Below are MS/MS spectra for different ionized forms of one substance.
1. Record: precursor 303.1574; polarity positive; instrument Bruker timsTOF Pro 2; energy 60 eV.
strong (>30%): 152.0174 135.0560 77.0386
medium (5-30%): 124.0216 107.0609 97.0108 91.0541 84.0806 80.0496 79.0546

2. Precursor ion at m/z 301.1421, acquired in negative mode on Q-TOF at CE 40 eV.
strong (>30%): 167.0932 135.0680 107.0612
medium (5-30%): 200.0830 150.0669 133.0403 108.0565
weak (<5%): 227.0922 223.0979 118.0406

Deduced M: 302.1501 from 303.1574 as [M+H]+, 302.1494 from 301.1421 as [M-H]-.
What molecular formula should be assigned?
C14H18N6O2
What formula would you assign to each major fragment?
from the [M+H]+ precursor, 135.0560 C7H7N2O+, 107.0609 C6H7N2+, 84.0806 C5H10N+, 80.0496 C5H6N+
Candidate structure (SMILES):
COC1CN(C(=O)c2cc(C3CC3)[nH]n2)CC1c1c[nH]nn1
